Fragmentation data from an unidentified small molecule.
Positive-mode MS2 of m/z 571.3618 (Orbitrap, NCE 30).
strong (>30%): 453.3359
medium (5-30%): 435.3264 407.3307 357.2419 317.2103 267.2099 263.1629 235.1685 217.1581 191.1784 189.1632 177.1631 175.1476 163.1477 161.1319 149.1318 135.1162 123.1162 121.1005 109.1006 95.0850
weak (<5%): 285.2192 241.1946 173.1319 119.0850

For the [M+H]+ case the neutral comes to 571.3618 - 1.0073 = 570.3545 Da.
Considering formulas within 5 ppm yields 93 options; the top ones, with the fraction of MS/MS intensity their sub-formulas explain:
C28H51N4O6P -0.2 ppm, 100%
C35H51FO3S +0.4 ppm, 100%
C27H47FN6O6 +0.7 ppm, 100%
C34H50O7 -2.0 ppm, 100%
Tied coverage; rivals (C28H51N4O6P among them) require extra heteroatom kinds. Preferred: C34H50O7, -2.0 ppm, RDBE 10.
Fragment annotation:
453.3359 C30H45O3+, loss of C4H6O4
217.1581 C15H21O+, loss of C19H30O6
189.1632 C14H21+, loss of C20H30O7
177.1631 C13H21+, loss of C21H30O7
149.1318 C11H17+, loss of C23H34O7
Fragment-to-structure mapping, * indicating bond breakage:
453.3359 *C1CCC2(C)C(CCC3(C)C2C(=O)C=C2C4CC(C)(C(=O)O)CCC4(C)CCC23C)C1(C)C
Compound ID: carbenoxolone; molecular formula C34H50O7; SMILES CC1(C(=O)O)CCC2(C)CCC3(C)C(=CC(=O)C4C5(C)CCC(OC(=O)CCC(=O)O)C(C)(C)C5CCC43C)C2C1
